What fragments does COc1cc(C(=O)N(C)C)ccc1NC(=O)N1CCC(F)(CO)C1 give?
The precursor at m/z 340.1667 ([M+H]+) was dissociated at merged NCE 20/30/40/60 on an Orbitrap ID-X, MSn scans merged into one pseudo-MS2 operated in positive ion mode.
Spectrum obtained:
less abundant (5-30%): 92.049 [C6H6N+] / 70.065 [C4H8N+]
abundant (>30%): 221.092 [C11H13N2O3+] / 195.113 [C10H15N2O2+] / 176.034 [C9H6NO3+] / 150.055 [C8H8NO2+] / 146.061 [C6H9FNO2+] / 120.082 [C5H11FNO+] / 120.044 [C7H6NO+] / 82.065 [C5H8N+] / 72.044 [C3H6NO+] / 65.039 [C5H5+]
